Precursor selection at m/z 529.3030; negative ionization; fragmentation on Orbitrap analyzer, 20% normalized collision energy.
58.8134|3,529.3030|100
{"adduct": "[M-H]-", "formula": "C28H42N4O6", "precursor_ion": "C28H41N4O6-"}
